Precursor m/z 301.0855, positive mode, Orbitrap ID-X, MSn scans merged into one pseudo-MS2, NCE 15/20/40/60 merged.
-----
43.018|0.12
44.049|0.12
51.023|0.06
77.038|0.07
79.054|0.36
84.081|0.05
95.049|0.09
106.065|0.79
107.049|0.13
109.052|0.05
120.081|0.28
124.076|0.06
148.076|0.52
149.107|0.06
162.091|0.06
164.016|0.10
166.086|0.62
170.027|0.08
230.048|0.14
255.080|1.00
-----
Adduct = [M+H]+
Formula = C12H16N2O5S
Precursor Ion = C12H17N2O5S+
Fragments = 255.080 C11H15N2O3S+; 230.048 C9H12NO4S+; 148.076 C9H10NO+; 120.081 C8H10N+; 106.065 C7H8N+
Smiles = CC(=O)Nc1ccc(C)c(S(=O)(=O)N(C)CC(=O)O)c1
